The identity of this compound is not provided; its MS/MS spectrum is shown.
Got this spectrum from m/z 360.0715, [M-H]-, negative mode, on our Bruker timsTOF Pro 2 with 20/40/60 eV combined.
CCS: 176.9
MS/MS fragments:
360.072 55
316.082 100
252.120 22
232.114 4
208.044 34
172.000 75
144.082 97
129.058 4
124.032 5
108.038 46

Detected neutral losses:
CO2 (carbon dioxide) to 316.082
What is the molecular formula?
C18H16FNO4S
Assigned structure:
Cc1cc(F)c(S(=O)(=O)N2CC3(CC3)c3ccccc32)cc1C(=O)O
